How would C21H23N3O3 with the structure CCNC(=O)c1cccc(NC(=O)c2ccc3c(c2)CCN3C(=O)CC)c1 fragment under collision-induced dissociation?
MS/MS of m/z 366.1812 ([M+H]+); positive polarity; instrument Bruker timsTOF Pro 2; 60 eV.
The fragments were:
tall (> 30 %) | 118.066, 146.061
medium (5–30 %) | 117.058, 202.087
short (≤ 5 %) | 91.055, 120.081
Ion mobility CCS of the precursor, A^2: 200.8
